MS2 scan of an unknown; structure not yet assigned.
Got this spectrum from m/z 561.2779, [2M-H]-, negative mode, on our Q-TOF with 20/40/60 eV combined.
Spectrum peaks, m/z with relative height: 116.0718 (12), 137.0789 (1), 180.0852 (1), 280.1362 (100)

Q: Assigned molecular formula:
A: C15H20FNO3
Q: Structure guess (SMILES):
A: CCC(C(=O)NC(C)C(C)C(=O)O)c1ccc(F)cc1
Q: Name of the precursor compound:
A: 3-[2-(4-fluorophenyl)butanamido]-2-methylbutanoic acid
